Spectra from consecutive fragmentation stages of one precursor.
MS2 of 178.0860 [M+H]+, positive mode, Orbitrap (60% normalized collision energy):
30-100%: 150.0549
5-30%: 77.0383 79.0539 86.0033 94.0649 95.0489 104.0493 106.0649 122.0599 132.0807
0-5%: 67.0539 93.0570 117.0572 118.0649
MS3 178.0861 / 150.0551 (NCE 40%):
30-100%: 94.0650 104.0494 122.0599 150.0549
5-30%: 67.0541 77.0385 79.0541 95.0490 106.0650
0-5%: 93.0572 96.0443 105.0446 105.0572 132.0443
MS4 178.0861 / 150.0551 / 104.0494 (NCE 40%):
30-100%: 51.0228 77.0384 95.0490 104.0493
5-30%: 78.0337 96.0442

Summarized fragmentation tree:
C10H12NO2+, minus C2H4 gives C8H8NO2+, minus CH2O2 gives C7H6N+
1. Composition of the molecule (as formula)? C10H11NO2
2. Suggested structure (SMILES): O=C(O)c1ccc2c(c1)CCCN2
